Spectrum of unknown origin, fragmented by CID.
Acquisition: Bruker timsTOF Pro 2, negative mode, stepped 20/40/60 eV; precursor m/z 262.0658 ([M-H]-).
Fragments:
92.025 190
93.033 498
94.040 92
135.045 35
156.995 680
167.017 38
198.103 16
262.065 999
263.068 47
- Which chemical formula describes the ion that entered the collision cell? C12H12N3O2S-
- Interpreted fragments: 167.017 C8H7O2S-; 156.995 C4H3N3O2S-; 94.040 C4H4N3-; 92.025 C4H2N3-
- Peak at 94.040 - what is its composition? C4H4N3-
- Loss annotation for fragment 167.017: C4H5N3
- Molecular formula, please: C12H13N3O2S
- Which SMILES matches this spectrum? Cc1cccc(CS(=O)(=O)Nc2cnccn2)c1
